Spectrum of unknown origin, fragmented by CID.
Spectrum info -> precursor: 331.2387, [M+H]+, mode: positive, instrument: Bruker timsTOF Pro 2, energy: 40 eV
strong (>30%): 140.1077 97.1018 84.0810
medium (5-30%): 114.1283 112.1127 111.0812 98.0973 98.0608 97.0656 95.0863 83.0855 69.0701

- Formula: C20H30N2O2
- Can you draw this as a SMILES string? CC1CCCN(C(=O)NCC2(c3ccccc3)CCOCC2)CC1
